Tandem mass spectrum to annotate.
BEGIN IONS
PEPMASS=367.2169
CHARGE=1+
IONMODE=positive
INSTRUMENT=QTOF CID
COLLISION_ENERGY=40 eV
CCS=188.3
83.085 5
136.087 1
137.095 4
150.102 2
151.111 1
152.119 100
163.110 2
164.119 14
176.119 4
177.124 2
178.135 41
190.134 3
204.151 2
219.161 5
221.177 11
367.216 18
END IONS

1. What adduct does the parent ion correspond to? [M+H]+
2. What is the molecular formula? C18H30N4O2S
3. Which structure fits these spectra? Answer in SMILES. Cc1cc(C(C)C)nc(N2CCN(S(=O)(=O)CC3CCCC3)CC2)n1
